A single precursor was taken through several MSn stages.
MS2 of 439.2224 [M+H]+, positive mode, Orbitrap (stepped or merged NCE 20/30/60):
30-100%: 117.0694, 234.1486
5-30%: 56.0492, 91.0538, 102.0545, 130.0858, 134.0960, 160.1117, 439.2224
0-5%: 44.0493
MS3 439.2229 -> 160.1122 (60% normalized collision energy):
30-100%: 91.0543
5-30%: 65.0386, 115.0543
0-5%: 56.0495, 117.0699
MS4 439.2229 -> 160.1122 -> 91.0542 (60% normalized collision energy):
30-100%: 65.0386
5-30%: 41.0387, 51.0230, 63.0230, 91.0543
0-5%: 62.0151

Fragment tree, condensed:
C25H31N2O5+ -(C14H17NO5)-> C11H14N+ -(C4H7N)-> C7H7+
1. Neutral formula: C25H30N2O5
2. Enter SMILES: C(CC(NC(C)C(=O)N1Cc2ccccc2CC1C(=O)O)C(=O)OCC)c1ccccc1
3. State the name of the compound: quinapril
